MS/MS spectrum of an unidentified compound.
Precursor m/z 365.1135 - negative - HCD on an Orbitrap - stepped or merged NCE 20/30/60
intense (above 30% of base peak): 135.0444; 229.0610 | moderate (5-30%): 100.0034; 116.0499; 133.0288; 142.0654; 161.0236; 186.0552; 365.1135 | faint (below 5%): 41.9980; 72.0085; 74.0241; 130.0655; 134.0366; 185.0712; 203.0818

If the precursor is [M-H]-, then M = 365.1135 + 1.0073 = 366.1208 Da.
We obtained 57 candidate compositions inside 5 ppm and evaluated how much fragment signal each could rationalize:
C15H19ClN6O3 +0.2 ppm, 100%
C14H19N6O4P +0.6 ppm, 100%
C13H15FN8O4 +2.0 ppm, 100%
C20H18N2O5 -2.2 ppm, 100%
C11H20FN6O5P -2.5 ppm, 100%
Fragment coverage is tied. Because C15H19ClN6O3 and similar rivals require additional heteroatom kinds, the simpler C20H18N2O5 is chosen (-2.2 ppm; RDBE 13).
Taking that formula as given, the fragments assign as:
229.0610 C12H9N2O3-, loss of C8H8O2
186.0552 C11H8NO2-, loss of C9H9NO3
161.0236 C9H5O3-, loss of C11H12N2O2
142.0654 C10H8N-, loss of C10H9NO5
135.0444 C8H7O2-, loss of C12H10N2O3
Substructures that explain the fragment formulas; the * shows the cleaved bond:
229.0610 *C(=O)NC(Cc1c[nH]c2ccccc12)C(=O)O
186.0552 *C(Cc1c[nH]c2ccccc12)C(=O)O
161.0236 *C(=O)C=Cc1ccc(O)c(O)c1
142.0654 *C(*)Cc1c[nH]c2ccccc12
Compound: N-Caffeoyltryptophan. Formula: C20H18N2O5. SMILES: O=C(C=Cc1ccc(O)c(O)c1)NC(Cc1c[nH]c2ccccc12)C(=O)O.
What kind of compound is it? Carboxylic acids and derivatives
What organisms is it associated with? Coffea canephora
